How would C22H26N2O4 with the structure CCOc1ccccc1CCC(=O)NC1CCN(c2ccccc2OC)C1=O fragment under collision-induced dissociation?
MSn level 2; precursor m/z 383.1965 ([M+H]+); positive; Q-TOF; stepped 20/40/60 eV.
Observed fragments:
**Large [>30%]** 207.113,136.076
**Medium [5-30%]** 383.197,365.186,190.087,162.092,149.060,135.081,120.045,107.050,91.055
**Small [<5%]** 147.068,130.066,77.039
